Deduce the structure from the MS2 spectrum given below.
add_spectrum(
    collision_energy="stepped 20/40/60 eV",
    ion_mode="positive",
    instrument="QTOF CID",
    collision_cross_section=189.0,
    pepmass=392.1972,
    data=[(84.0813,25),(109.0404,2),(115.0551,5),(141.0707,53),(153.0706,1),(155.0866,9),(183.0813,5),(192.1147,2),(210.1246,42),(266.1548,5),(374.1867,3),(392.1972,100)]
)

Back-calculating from [M+H]+, 392.1972 - 1.0073 yields a neutral mass of 391.1899 Da.
Formula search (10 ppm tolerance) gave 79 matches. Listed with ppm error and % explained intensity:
C23H25N3O3 +0.8 ppm, 100%
C16H25N9OS -0.9 ppm, 100%
C20H26FN3O4 -2.1 ppm, 100%
Candidate C23H25N3O3 preferred (+0.8 ppm, RDBE 13); candidates such as C16H25N9OS achieve the same coverage only with more heteroatom kinds.
Fragment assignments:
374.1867 C23H24N3O2+, loss of water (H2O)
266.1548 C18H20NO+, loss of C5H6N2O2
210.1246 C10H16N3O2+, loss of C13H10O
183.0813 C13H11O+, loss of C10H15N3O2
155.0866 C12H11+, loss of C11H15N3O3
141.0707 C11H9+, loss of C12H17N3O3
84.0813 C5H10N+, loss of C18H16N2O3; tetrahydropyridinium (piperidine type)
Rough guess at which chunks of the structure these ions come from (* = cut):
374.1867 *C(=O)c1cnn(C2CCN(C(=O)CCc3ccc4ccccc4c3)CC2)c1C
266.1548 *C1CCN(C(=O)CCc2ccc3ccccc3c2)CC1
210.1246 *N1CCC(n2ncc(C(=O)O)c2C)CC1
183.0813 *C(=O)CCc1ccc2ccccc2c1
Taken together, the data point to 5-methyl-1-{1-[3-(naphthalen-2-yl)propanoyl]piperidin-4-yl}-1H-pyrazole-4-carboxylic acid (C23H25N3O3; Cc1c(C(=O)O)cnn1C1CCN(C(=O)CCc2ccc3ccccc3c2)CC1).
